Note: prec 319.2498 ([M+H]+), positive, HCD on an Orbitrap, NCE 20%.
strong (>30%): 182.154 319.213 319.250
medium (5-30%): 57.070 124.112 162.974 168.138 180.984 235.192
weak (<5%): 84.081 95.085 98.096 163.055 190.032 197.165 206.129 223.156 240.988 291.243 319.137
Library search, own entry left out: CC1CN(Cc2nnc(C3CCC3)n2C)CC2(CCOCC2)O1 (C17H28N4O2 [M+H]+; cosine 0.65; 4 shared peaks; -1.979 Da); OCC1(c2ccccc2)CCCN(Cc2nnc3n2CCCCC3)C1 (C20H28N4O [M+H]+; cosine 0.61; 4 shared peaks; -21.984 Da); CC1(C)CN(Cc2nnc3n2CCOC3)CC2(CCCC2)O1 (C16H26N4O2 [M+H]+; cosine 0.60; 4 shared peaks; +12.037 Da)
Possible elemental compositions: C18H30N4O (+1.8 ppm), C15H31FN4O2 (-1.8 ppm), C18H38S2 (+3.2 ppm), C17H35ClN2O (-4.0 ppm); 5 CHNOPSFCl formulas within 5 ppm
Deduce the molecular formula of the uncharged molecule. C18H30N4O
What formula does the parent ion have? C18H31N4O+
Give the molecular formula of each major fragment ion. 235.192 C13H23N4+; 182.154 C11H20NO+; 168.138 C10H18NO+; 124.112 C8H14N+; 57.070 C4H9+
Which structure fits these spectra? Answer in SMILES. CC(C)(C)C(=O)N1CCCC(Cn2cc(C3CCCC3)nn2)C1
